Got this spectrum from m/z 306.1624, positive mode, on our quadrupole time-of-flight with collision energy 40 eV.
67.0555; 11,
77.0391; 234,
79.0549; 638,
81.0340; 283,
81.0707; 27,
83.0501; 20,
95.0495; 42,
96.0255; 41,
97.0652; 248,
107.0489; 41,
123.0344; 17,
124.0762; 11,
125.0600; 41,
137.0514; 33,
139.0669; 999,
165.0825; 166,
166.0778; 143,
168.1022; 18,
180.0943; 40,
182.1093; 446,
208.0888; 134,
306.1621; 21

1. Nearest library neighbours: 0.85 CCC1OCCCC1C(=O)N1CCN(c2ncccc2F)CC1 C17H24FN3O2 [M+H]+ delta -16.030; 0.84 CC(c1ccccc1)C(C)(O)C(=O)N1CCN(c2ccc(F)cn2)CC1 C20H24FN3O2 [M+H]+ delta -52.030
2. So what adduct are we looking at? [M+H]+
3. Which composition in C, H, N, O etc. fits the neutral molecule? C16H20FN3O2
4. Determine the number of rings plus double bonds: 8
5. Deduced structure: C1CN(c2ccc(F)cn2)CCN1C(=O)C1CC2CCC1O2
